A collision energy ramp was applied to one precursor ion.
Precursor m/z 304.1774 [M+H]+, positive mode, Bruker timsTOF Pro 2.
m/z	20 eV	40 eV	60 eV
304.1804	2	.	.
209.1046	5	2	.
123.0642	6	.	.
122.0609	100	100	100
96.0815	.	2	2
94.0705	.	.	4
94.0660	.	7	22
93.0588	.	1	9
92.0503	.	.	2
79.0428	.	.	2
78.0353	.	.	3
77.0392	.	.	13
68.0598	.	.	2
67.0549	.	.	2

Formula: C15H21N5O2
Smiles: Cc1ccn(C)c1C(=O)N1CCCC(O)(Cn2ccnn2)C1
Name: 1-(1,3-dimethyl-1H-pyrrole-2-carbonyl)-3-[(1H-1,2,3-triazol-1-yl)methyl]piperidin-3-ol
